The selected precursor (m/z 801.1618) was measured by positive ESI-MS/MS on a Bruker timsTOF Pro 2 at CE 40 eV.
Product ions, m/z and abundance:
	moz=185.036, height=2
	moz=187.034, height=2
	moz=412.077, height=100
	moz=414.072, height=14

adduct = [2M+Na]+
neutral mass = 389.0868
precursor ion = C36H38N6NaO6S4+
formula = C18H19N3O3S2
smiles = C1CS(=O)(=O)CCN1c1nc(COC)nc2scc(-c3ccccc3)c12
